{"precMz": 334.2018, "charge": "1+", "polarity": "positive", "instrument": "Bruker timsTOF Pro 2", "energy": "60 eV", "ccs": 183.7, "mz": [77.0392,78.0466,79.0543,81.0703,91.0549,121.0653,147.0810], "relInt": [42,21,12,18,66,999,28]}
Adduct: [M+H]+
Formula: C19H27NO4
Precursor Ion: C19H28NO4+
Diagnostic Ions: 77.0392 = phenyl
Groups: amide, methoxy, benzene ring
Smiles: COc1ccc(C2(C(=O)NCC3COCCO3)CCCCC2)cc1
